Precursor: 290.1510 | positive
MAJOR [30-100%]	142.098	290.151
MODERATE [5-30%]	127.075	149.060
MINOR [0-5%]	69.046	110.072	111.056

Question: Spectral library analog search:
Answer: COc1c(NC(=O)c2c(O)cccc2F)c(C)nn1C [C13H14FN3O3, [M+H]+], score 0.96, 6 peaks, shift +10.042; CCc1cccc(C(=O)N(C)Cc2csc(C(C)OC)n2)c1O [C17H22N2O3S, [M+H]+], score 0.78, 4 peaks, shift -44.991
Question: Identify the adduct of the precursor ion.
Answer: [M+H]+
Question: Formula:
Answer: C15H19N3O3
Question: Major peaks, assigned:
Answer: 149.060 C9H9O2+; 142.098 C6H12N3O+; 110.072 C5H8N3+
Question: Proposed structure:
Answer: CCc1ccc(C(=O)Nc2c(C)nn(C)c2OC)c(O)c1
Question: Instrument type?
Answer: Bruker timsTOF Pro 2
Question: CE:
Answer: stepped 20/40/60 eV
